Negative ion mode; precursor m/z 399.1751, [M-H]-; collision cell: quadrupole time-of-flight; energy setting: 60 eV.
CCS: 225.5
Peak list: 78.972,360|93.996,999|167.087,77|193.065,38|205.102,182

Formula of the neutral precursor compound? C22H28N2O3S. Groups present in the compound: amide, sulfonamide, benzene ring. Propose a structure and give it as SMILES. CS(=O)(=O)NC1CCCCC1CNC(=O)C1CC1c1ccc2ccccc2c1. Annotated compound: N-[(2-methanesulfonamidocyclohexyl)methyl]-2-(naphthalen-2-yl)cyclopropane-1-carboxamide.
